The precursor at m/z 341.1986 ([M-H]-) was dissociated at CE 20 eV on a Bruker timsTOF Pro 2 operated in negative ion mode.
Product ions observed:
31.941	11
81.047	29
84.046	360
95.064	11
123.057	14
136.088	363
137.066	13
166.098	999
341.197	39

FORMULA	C19H26N4O2
GROUPS	urea, benzene ring, morpholine, pyrazole
SMILES	Cc1cc(C)c(CNC(=O)N2CCOC(c3ccnn3C)C2)c(C)c1
